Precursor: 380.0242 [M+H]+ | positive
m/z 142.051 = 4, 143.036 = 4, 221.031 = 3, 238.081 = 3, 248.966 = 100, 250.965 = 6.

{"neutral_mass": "379.0168", "formula": "C15H14BrN3O4", "smiles": "O=C(O)C1CN(C(=O)c2ccn(-c3cccc(Br)c3)n2)CCO1", "instrument": "Bruker timsTOF Pro 2", "collision_energy": "40 eV", "ccs": "245.2"}
